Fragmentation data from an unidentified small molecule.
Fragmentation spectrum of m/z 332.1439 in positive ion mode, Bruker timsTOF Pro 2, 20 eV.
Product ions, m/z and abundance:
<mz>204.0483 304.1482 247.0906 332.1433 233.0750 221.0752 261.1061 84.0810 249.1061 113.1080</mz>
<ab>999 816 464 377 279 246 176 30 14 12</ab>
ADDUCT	[M+H]+
FORMULA	C17H21N3O2S
SMILES	COc1ccc(-c2nc(CN3CCCNC(=O)C3C)cs2)cc1
